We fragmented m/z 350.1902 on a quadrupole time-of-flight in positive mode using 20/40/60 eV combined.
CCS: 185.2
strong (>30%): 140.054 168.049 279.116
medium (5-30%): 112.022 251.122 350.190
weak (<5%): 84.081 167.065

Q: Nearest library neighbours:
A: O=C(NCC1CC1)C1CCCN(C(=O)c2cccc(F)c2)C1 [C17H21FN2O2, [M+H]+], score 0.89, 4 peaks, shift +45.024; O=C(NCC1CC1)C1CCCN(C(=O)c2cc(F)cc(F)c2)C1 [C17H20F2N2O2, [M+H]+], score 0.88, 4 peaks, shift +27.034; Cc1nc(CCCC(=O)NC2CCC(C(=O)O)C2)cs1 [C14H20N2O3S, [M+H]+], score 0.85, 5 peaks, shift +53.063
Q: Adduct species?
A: [M+H]+
Q: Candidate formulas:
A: C18H27N3O2S (+1.5 ppm), C13H27F4N3OS (+5.2 ppm), C11H27F3N5O2P (-7.2 ppm), C12H27ClF3N5O (-7.7 ppm), C18H24FN3O3 (+7.9 ppm); 38 CHNOPSFCl formulas within 10 ppm
Q: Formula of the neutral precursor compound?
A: C18H27N3O2S
Q: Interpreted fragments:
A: 279.116 C14H19N2O2S+, 251.122 C13H19N2OS+, 168.049 C8H10NOS+, 167.065 C8H11N2S+, 140.054 C7H10NS+, 112.022 C5H6NS+
Q: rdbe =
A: 7
Q: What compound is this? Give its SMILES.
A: Cc1nc(CCCC(=O)NC2(C(=O)NCC3CC3)CCCC2)cs1
